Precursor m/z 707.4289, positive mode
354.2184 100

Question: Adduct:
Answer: [2M+H]+
Question: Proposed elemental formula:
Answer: C21H27N3O2
Question: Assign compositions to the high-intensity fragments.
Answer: 354.2184 C21H28N3O2+
Question: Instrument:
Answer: Bruker timsTOF Pro 2
Question: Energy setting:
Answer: 20 eV
Question: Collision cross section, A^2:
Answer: 274.4
